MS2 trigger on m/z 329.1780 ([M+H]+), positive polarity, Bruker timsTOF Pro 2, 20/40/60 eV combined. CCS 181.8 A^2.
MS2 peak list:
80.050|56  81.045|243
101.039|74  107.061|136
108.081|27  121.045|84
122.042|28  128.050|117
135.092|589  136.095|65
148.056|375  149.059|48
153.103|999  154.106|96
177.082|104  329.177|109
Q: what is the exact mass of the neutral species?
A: 328.1699
Q: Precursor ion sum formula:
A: C18H22FN4O+
Q: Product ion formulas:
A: 153.103 C8H13N2O+, 148.056 C9H7FN+, 135.092 C8H11N2+
Q: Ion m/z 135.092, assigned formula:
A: C8H11N2+
Q: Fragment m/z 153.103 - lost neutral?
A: C10H9FN2
Q: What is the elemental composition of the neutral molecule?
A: C18H21FN4O
Q: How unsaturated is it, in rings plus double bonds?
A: 10
Q: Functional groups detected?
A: secondary amine; nitrile; benzene ring; pyrazole; aryl fluoride
Q: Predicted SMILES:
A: n1ccc(C2OCCCC2CNC(C)c2ccc(C#N)c(F)c2)[nH]1
Q: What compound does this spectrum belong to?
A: 2-fluoro-4-[1-({[(2R,3S)-2-(1H-pyrazol-5-yl)oxan-3-yl]methyl}amino)ethyl]benzonitrile
